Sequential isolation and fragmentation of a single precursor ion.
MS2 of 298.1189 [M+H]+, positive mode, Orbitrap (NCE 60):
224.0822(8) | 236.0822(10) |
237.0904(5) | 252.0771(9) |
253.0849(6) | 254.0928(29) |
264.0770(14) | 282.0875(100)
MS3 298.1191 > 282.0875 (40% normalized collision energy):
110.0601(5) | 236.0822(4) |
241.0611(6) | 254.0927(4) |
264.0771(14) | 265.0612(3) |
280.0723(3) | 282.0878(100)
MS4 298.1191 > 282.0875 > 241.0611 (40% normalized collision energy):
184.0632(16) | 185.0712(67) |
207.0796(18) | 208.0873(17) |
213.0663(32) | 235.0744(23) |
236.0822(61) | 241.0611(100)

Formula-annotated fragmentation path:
C16H16N3O3+ -(CH4)-> C15H12N3O3+ -(C2H3N)-> C13H9N2O3+
- Which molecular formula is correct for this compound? C16H15N3O3
- Structure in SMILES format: COc1cc2ncnc(Nc3cccc(O)c3)c2cc1OC
- What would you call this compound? whi-p180
